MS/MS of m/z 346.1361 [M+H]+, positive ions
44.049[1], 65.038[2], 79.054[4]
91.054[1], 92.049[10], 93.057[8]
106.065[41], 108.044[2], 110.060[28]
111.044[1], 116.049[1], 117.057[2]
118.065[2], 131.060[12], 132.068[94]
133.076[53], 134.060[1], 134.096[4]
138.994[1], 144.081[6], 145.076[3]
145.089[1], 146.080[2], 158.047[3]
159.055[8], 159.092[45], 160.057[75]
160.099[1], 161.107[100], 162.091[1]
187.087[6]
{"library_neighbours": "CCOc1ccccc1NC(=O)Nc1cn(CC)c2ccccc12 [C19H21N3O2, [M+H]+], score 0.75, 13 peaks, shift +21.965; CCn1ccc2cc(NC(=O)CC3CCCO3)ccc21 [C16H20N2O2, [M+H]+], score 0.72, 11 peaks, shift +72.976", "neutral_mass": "345.1289", "formula": "C18H17F2N3O2", "precursor_ion": "C18H18F2N3O2+", "fragments": "161.107 C10H13N2+; 160.057 C7H8F2NO+; 159.092 C10H11N2+; 133.076 C8H9N2+; 132.068 C8H8N2+; 131.060 C8H7N2+; 110.060 C6H8NO+; 92.049 C6H6N+", "groups": "urea; benzene ring; indole", "smiles": "CCn1cc(NC(=O)Nc2ccc(OC(F)F)cc2)c2ccccc21", "instrument": "Orbitrap ID-X", "collision_energy": "60% (normalized)"}
